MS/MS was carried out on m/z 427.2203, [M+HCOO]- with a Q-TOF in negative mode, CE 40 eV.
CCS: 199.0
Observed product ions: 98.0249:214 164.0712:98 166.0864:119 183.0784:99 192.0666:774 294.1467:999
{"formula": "C18H30N4O5", "precursor_ion": "C19H31N4O7-", "fragments": "294.1467 C14H20N3O4-, 192.0666 C10H10NO3-, 183.0784 C8H11N2O3-, 166.0864 C9H12NO2-, 98.0249 C4H4NO2-", "groups": "amide; piperidine; morpholine", "smiles": "CC(=O)NCCNC(=O)CCC(=O)N1CCCCC1C(=O)N1CCOCC1"}
